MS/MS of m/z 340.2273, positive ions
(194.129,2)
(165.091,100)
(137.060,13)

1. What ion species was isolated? [M+H]+
2. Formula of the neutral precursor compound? C22H29NO2
3. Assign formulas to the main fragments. 165.091 C10H13O2+, 137.060 C8H9O2+
4. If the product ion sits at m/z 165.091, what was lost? C12H17N
5. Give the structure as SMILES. CCOc1ccc(CNCC2(c3ccccc3)CCCC2)cc1OC
6. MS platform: Orbitrap ID-X
7. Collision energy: NCE 20%
